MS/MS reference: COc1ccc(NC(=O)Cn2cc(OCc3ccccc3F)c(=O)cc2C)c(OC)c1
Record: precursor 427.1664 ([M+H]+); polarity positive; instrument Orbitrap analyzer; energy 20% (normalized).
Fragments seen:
427.166:100 [C23H24FN2O5+], 234.092:71 [C13H13FNO2+], 248.108:8 [C14H15FNO2+], 194.081:5 [C10H12NO3+], 166.050:5 [C8H8NO3+], 274.088:5 [C15H13FNO3+], 109.045:4 [C7H6F+], 153.079:3 [C8H11NO2+]
